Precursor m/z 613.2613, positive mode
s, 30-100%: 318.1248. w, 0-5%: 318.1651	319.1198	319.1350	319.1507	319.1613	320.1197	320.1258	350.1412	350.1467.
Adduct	[2M+Na]+
Neutral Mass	295.1354
Formula	C14H21N3O2S
Instrument	Bruker timsTOF Pro 2
Collision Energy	60 eV
Ccs	246.8
